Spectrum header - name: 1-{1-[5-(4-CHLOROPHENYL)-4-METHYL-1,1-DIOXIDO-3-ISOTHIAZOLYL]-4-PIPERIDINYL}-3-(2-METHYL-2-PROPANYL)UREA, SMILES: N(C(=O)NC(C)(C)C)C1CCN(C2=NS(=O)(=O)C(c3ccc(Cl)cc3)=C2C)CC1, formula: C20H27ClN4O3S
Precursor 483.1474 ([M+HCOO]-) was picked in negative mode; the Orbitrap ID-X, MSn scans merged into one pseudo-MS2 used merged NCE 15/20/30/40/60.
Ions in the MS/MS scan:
mz | INTENSITY
41.9983 | 3
44.9976 | 24
149.0163 | 5
239.9888 | 8
254.9996 | 6
268.0074 | 4
338.0731 | 100
437.1412 | 31
